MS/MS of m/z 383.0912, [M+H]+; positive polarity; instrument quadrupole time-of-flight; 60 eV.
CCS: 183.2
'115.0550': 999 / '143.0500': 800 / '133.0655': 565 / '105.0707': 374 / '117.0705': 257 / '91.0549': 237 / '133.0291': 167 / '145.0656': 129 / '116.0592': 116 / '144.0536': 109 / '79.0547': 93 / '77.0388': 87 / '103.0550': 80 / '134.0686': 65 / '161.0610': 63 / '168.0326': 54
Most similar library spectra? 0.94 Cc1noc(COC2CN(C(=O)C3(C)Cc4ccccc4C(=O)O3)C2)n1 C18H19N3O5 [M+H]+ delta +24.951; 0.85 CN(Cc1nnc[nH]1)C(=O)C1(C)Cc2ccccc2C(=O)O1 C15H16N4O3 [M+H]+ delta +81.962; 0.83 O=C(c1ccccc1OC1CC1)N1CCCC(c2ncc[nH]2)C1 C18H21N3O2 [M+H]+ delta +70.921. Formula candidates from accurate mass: C19H15ClN4O3 (+1.7 ppm), C18H20Cl2N2O3 (-3.1 ppm), C10H18ClF3N4O6 (-7.3 ppm), C20H18N2O2S2 (+7.7 ppm); 188 CHNOPSFCl formulas within 10 ppm. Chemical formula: C19H15ClN4O3. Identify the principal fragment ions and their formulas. 143.0500 C10H7O+, 133.0655 C9H9O+, 115.0550 C9H7+. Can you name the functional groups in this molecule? lactone, amide, benzene ring, aryl chloride. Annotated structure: CC1(C(=O)Nc2cc(Cl)ccc2-n2cncn2)Cc2ccccc2C(=O)O1. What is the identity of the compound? N-[5-chloro-2-(1H-1,2,4-triazol-1-yl)phenyl]-3-methyl-1-oxo-3,4-dihydro-1H-2-benzopyran-3-carboxamide.
